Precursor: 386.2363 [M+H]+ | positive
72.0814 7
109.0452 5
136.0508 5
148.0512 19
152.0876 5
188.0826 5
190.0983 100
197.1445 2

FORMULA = C21H28FN5O
FRAGMENTS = 190.0983 C10H12N3O+; 188.0826 C10H10N3O+; 152.0876 C9H11FN+; 148.0512 C7H6N3O+; 136.0508 C6H6N3O+; 109.0452 C7H6F+; 72.0814 C4H10N+
RDBE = 10
SMILES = CN(C)CCN(Cc1ccc(F)cc1)C(=O)Nc1cccnc1N1CCCC1
INSTRUMENT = Bruker timsTOF Pro 2
COLLISION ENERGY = 40 eV
CCS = 192.9
